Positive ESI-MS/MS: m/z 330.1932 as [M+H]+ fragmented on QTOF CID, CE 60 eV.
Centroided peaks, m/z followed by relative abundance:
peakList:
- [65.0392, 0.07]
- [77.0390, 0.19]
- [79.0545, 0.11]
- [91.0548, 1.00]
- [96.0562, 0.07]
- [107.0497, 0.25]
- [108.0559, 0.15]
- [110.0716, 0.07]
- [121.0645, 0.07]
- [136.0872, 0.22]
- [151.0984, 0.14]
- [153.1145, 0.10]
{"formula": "C17H23N5O2", "smiles": "CCOc1ccccc1CNC(=O)N1CCC(c2nnc[nH]2)CC1"}
